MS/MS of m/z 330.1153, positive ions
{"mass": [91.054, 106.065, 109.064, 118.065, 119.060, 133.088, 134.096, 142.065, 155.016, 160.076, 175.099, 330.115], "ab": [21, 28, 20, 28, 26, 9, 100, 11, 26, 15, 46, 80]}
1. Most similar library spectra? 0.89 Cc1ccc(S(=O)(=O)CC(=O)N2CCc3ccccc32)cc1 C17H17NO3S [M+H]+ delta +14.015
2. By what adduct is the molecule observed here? [M+H]+
3. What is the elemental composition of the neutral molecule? C18H19NO3S
4. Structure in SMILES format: Cc1ccc(S(=O)(=O)CC(=O)N2c3ccccc3CC2C)cc1
5. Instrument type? Orbitrap ID-X
6. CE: stepped or merged NCE 20/30/60
